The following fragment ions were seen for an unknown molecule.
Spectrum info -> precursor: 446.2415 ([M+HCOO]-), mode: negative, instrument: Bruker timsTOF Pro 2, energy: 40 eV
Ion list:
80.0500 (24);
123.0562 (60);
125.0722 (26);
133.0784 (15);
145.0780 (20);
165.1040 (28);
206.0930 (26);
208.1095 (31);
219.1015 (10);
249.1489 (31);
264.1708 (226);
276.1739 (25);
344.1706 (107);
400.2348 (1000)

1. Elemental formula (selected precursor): C22H32N5O5-
2. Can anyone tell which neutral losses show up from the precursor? CH2O2 (formic acid from the adduct) to 400.2348
3. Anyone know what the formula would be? C21H31N5O3
4. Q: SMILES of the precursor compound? COCCn1cc(C2C(CNC(=O)c3cccn3C)CC(=O)N2C(C)(C)C)cn1
